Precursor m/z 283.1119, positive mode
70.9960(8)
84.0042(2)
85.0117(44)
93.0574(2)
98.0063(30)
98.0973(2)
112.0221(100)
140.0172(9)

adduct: [M+H]+
formula: C13H18N2O3S
precursor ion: C13H19N2O3S+
smiles: CC1CN(C(=O)CCc2cscn2)CCC1C(=O)O
instrument: Bruker timsTOF Pro 2
collision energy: 60 eV
ccs: 163.8
